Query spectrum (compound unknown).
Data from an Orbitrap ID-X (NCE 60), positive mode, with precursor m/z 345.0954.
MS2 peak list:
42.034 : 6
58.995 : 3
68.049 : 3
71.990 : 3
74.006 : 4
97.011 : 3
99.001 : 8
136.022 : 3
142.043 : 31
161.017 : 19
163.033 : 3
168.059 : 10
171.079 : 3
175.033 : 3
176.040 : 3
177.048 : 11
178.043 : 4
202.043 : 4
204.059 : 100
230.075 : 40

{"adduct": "[M+H]+", "precursor_ion": "C15H17N6S2+", "fragments": "230.075 C12H12N3S+; 204.059 C10H10N3S+; 142.043 C5H8N3S+", "formula": "C15H16N6S2", "smiles": "Cc1nnc(N2CCN(c3ccc(-c4cccs4)nn3)CC2)s1"}
